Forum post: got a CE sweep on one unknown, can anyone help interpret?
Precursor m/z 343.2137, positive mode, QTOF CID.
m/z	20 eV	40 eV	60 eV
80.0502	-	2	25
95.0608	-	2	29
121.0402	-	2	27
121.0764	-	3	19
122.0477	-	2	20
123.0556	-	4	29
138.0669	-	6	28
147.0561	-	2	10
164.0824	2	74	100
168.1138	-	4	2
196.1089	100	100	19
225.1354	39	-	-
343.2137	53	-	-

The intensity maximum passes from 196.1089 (C9H14N3O2+) at low energy to 164.0824 (C8H10N3O+) at high energy.
Q: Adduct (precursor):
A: [M+H]+
Q: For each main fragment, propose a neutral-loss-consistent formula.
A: 225.1354 C10H17N4O2+; 196.1089 C9H14N3O2+; 164.0824 C8H10N3O+; 147.0561 C8H7N2O+; 138.0669 C6H8N3O+; 123.0556 C6H7N2O+; 122.0477 C6H6N2O+; 121.0764 C7H9N2+
Q: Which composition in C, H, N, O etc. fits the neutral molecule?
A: C19H26N4O2
Q: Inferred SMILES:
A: COCCn1nc(C)c(NC(=O)N2CC(C)C2c2ccccc2)c1C
Q: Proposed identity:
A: N-[1-(2-methoxyethyl)-3,5-dimethyl-1H-pyrazol-4-yl]-3-methyl-2-phenylazetidine-1-carboxamide
